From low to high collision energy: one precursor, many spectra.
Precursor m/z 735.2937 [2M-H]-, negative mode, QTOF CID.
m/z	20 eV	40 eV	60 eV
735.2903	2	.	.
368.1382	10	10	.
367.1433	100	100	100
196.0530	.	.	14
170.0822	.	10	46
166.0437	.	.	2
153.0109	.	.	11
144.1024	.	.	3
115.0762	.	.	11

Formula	C18H25ClN2O4
Smiles	CC(C)CC(CNC(=O)N1CCOC(c2cccc(Cl)c2)C1)C(=O)O
